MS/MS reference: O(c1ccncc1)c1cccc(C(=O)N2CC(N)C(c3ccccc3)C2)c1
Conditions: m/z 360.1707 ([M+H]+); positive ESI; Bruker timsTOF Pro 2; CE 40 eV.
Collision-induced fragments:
198.0557	100
360.1715	58
170.0606	46
256.1087	13
142.0661	9
343.1440	5
115.0547	4
215.0821	4
